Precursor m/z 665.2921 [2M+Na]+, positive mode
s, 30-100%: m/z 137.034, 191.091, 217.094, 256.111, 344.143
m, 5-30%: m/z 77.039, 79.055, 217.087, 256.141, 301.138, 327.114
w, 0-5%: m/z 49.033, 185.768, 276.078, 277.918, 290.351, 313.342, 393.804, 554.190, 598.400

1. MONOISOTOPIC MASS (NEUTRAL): 321.1511
2. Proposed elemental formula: C16H23N3O2S
3. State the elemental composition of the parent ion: C32H46N6NaO4S2+
4. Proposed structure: CC(NCC1(Sc2ccccc2)CCCC1)C(=O)NC(N)=O
5. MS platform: Bruker timsTOF Pro 2
6. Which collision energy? 60 eV
7. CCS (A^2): 272.6
